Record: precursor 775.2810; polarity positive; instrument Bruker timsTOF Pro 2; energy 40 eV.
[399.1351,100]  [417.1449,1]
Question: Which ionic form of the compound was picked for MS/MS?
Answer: [2M+Na]+
Question: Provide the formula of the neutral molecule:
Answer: C19H24N2O4S
